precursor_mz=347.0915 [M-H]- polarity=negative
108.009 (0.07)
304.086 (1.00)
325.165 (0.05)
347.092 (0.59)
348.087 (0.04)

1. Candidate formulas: C16H17ClN4O3 (-0.4 ppm), C10H21FN2O8S (-4.3 ppm), C14H16N6O3S (-4.8 ppm); 105 CHNOPSFCl formulas within 10 ppm
2. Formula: C16H17ClN4O3
3. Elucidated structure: Clc1cccc(N2CCN(C(=O)Cn3ccc(=O)[nH]c3=O)CC2)c1
4. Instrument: Bruker timsTOF Pro 2
5. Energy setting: 20 eV
6. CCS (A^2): 196.1
